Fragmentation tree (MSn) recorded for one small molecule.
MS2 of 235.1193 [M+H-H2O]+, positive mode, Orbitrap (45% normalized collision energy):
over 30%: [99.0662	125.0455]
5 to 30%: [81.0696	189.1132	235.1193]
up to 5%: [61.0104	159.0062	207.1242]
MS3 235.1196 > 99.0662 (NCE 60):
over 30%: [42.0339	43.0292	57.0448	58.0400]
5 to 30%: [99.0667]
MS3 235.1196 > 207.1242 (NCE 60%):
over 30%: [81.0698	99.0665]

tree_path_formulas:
C11H15N4O2+ -(C8H8O2)-> C3H7N4+
C11H15N4O2+ -(CO)-> C10H15N4O+
FORMULA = C11H16N4O3
SMILES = O=C(O)C1CCCC(C(=O)Nc2n[nH]c(C)n2)C1
